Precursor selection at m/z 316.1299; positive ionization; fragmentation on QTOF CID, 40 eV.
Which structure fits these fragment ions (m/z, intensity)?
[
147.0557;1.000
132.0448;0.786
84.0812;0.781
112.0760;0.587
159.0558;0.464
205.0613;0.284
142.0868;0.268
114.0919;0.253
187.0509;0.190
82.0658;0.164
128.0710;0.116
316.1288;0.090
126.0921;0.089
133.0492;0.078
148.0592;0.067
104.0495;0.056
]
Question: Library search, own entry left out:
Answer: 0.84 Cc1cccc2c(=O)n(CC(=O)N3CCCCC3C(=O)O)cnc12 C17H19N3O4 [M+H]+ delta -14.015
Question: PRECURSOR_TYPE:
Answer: [M+H]+
Question: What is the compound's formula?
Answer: C16H17N3O4
Question: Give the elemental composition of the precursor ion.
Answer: C16H18N3O4+
Question: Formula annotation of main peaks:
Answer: 187.0509 C10H7N2O2+; 159.0558 C9H7N2O+; 147.0557 C8H7N2O+; 142.0868 C7H12NO2+; 132.0448 C8H6NO+; 114.0919 C6H12NO+; 112.0760 C6H10NO+; 84.0812 C5H10N+
Question: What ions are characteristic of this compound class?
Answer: 84.0812 = tetrahydropyridinium (piperidine type)
Question: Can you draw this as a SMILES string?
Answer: O=C(O)C1CCCCN1C(=O)Cn1ncc(=O)c2ccccc21
